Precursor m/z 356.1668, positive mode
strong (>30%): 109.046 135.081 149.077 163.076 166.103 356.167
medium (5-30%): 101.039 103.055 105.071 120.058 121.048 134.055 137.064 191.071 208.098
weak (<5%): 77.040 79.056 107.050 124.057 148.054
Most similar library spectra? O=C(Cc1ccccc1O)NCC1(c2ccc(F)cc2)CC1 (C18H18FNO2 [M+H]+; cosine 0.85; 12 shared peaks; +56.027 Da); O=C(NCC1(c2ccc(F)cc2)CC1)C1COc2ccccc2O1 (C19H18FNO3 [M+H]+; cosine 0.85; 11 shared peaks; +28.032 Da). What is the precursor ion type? [M+H]+. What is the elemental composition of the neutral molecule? C21H22FNO3. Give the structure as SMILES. COc1ccc2c(c1)CC(C(=O)NCC1(c3ccc(F)cc3)CC1)CO2. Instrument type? Bruker timsTOF Pro 2. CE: 20/40/60 eV combined. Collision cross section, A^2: 181.7.
